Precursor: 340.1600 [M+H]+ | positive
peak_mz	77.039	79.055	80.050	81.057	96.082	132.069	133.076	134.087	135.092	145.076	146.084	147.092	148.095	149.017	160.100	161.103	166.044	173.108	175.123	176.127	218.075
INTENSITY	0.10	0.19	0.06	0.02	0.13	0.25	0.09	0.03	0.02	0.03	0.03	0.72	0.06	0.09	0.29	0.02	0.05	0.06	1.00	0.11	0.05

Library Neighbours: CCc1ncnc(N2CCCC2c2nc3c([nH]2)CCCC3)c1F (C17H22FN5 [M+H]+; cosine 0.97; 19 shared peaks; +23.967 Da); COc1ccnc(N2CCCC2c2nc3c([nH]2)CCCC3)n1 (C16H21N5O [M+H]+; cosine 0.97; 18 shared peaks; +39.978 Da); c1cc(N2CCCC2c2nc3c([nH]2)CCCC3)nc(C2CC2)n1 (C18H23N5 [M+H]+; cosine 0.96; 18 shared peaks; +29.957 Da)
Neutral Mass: 339.1518
Formula: C18H21N5S
Fragments: 175.123 C11H15N2+, 160.100 C10H12N2+, 147.092 C9H11N2+
Groups: pyrrolidine; thiophene; imidazole; pyrimidine
Smiles: Cc1csc2ncnc(N3CCCC3c3nc4c([nH]3)CCCC4)c12
Instrument: Bruker timsTOF Pro 2
Collision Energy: 60 eV
Ccs: 183.3
